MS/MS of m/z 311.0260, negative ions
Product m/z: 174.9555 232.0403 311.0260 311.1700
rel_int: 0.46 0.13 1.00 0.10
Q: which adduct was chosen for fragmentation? [M-H]-
Monoisotopic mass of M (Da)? 312.0335
Determine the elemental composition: C13H13ClN2O3S
What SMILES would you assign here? COc1cc(S(=O)(=O)Nc2cccc(C)n2)ccc1Cl
What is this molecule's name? 4-chloro-3-methoxy-N-(6-methyl-2-pyridinyl)benzenesulfonamide
Instrument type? Orbitrap ID-X
Energy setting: NCE 20
